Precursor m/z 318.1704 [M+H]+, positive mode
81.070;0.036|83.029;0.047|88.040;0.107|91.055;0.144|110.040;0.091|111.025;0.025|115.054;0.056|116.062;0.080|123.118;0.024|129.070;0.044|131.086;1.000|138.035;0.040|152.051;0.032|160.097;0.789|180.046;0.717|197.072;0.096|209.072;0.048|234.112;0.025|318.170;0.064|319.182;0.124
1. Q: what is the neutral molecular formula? C18H23NO4
2. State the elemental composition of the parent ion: C18H24NO4+
3. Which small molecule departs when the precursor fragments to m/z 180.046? C6H18O3
4. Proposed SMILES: O=C(O)CN(C(=O)Cc1ccc2c(c1)CCC2)C1CCOCC1
5. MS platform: Bruker timsTOF Pro 2
6. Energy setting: stepped 20/40/60 eV
7. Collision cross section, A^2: 179.2
